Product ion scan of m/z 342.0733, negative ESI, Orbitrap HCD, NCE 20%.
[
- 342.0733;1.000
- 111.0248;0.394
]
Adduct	[M+Cl]-
Candidate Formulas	C16H18FNO2S (-1.1 ppm), C11H18F5NOS (+3.2 ppm), C13H19F2NO3S (-4.8 ppm); 19 CHNOPSFCl formulas within 5 ppm
Formula	C16H18FNO2S
Precursor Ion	C16H18ClFNO2S-
Smiles	CC(O)(CNC(=O)Cc1ccc(F)cc1)Cc1ccsc1
